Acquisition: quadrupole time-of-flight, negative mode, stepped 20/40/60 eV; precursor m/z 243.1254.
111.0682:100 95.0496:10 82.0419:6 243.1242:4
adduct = [M-H]-
formula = C13H16N4O
precursor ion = C13H15N4O-
smiles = n1[nH]c(C)nc1CNC(=O)Cc1cccc(C)c1
